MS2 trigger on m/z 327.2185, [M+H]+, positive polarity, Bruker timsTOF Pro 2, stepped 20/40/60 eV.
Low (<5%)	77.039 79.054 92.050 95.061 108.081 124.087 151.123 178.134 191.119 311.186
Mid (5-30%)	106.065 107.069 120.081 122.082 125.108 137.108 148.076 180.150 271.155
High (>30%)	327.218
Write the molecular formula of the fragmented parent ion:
C19H27N4O+
Write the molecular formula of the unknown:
C19H26N4O
Double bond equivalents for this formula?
9
Write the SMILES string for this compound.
Cc1cncc(CCC(=O)N2CCn3nc(C(C)(C)C)cc3C2)c1
